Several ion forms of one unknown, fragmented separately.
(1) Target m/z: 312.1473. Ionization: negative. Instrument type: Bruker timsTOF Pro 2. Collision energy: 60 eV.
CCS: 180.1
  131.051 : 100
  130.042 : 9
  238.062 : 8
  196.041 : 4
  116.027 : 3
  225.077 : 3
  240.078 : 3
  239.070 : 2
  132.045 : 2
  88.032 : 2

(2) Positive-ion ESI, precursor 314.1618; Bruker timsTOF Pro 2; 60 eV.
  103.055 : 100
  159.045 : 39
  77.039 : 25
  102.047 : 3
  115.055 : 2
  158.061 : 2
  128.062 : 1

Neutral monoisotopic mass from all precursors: 313.1546 from 312.1473 as [M-H]-, 313.1545 from 314.1618 as [M+H]+.
- Predicted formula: C16H19N5O2
- What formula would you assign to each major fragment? from the [M-H]- precursor, 131.051 C9H7O-
- Structure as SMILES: CCN(CC(C)c1nn[nH]n1)C(=O)c1cc2cccc(C)c2o1
